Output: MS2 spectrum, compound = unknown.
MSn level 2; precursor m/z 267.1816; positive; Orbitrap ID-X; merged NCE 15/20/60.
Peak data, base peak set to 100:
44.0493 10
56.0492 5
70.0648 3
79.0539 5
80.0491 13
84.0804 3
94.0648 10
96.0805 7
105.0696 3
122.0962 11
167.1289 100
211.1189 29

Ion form [M+H]+; neutral M computed as 267.1816 - 1.0073 = 266.1743.
Got 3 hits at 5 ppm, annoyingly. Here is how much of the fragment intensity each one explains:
C13H22N4O2 +0.2 ppm, 100%
C8H23ClN8 +3.4 ppm, 10%
C10H23FN4O3 -4.1 ppm, 10%
Scoring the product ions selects C13H22N4O2 (mass error +0.2 ppm, RDBE 5).
Given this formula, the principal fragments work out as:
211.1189 C9H15N4O2+, loss of butene (C4H8)
167.1289 C8H15N4+, loss of C5H8O2 (Boc group as isobutene + CO2)
122.0962 C8H12N+, loss of C5H11N3O2
80.0491 C5H6N+, loss of C8H17N3O2
44.0493 C2H6N+, loss of C11H17N3O2
Give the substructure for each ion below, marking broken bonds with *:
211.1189 *OC(=O)N1CCCCC(c2cn[nH]n2)C1
167.1289 *N1CCCCC(c2cn[nH]n2)C1
All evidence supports C13H22N4O2 with the connectivity CC(C)(C)OC(=O)N1CCCCC(c2cn[nH]n2)C1.
